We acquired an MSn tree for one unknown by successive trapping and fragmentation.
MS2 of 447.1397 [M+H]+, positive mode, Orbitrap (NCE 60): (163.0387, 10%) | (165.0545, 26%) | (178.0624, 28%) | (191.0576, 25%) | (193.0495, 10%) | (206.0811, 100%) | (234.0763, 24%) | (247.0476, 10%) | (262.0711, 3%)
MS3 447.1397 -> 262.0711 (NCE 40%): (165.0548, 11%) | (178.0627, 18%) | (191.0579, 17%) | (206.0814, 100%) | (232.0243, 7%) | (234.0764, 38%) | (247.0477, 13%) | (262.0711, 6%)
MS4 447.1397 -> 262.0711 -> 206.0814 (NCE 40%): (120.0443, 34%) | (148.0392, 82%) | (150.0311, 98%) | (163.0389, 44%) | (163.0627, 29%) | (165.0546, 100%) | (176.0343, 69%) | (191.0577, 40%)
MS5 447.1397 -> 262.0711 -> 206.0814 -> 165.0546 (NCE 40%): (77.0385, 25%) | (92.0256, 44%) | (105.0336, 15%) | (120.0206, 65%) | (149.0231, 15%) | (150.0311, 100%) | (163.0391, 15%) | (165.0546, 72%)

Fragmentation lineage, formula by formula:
C21H23N2O9+ -(C8H11NO4)-> C13H12NO5+ -(C2O2)-> C11H12NO3+ -(C2H3N)-> C9H9O3+
1. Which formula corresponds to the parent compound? C21H22N2O9
2. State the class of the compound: Phenylpropanoids and polyketides > Coumarins and derivatives
3. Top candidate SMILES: C(=O)(C1=NOC2C(O)C=CC(O)C2(O)C1)N(C)c1cc2ccc(OC)c(OC)c2oc1=O
4. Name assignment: trichodermamide C
